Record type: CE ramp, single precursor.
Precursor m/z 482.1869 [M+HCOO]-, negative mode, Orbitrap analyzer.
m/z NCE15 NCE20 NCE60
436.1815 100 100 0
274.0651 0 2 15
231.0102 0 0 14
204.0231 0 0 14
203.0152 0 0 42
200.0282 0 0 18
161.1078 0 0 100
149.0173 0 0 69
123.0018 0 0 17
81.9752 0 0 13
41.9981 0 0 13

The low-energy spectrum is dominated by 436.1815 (C23H26N5O2S-), the high-energy spectrum by 161.1078 (C10H13N2-).
FRAGMENTS	436.1815 C23H26N5O2S-, 274.0651 C13H12N3O2S-, 204.0231 C9H6N3OS-, 200.0282 C10H6N3S-, 161.1078 C10H13N2-, 149.0173 C7H5N2S-, 41.9981 CNO-
FORMULA	C23H27N5O2S
SMILES	CCCC(NC(=O)c1cnc2snc(C)c2c1)C(=O)Nc1cccc(N2CCCC2)c1
